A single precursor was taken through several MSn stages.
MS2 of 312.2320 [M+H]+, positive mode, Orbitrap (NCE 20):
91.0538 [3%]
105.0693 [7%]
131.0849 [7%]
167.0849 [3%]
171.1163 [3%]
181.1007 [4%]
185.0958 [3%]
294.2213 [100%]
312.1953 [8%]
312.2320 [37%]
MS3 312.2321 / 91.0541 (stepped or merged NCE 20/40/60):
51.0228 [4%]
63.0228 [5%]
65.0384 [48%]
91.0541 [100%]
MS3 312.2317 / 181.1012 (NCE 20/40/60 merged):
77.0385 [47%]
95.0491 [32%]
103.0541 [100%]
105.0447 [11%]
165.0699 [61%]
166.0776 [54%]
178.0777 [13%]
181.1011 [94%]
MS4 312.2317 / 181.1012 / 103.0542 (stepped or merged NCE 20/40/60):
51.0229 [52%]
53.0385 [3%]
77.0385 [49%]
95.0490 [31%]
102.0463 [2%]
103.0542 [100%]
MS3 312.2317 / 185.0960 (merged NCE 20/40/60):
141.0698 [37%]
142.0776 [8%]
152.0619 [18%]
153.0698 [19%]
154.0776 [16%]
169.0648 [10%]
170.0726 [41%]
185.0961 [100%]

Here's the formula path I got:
C21H30NO+, minus C14H23NO gives C7H7+
C21H30NO+, minus C7H17NO gives C14H13+, minus C6H6 gives C8H7+
C21H30NO+, minus C8H17N gives C13H13O+
Formula	C21H29NO
Smiles	CN(C)CCCC(C)(O)C(Cc1ccccc1)c1ccccc1
